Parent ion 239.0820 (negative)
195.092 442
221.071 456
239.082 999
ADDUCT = [M-H]-
FORMULA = C14H12N2O2
FRAGMENTS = 221.071 C14H9N2O-; 195.092 C13H11N2-
CLASS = Harmala alkaloids
NP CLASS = Alkaloids / Tryptophan alkaloids
NAME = 3-(9H-pyrido(3,4-b)indol-1-yl)propanoic acid
SMILES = O=C(O)CCc1nccc2c1[nH]c1ccccc12
INSTRUMENT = Orbitrap ID-X
COLLISION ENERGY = 20% (normalized)
